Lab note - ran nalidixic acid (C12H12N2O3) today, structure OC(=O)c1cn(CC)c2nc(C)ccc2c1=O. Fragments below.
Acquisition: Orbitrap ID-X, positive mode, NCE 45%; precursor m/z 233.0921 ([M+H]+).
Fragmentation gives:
m/e;RA
104.049;21
131.060;76
159.055;308
187.050;707
205.061;999
215.081;44
233.092;247
